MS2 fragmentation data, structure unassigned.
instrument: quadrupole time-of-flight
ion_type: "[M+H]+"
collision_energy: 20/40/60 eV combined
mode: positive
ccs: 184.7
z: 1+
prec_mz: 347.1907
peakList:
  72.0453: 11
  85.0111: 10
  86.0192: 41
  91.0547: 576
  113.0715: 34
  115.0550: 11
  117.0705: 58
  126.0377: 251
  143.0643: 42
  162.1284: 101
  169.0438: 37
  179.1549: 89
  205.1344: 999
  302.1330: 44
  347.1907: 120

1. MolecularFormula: C18H26N4OS
2. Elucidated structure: Cc1nc(CNC(=O)NCC(Cc2ccccc2)N(C)C)sc1C
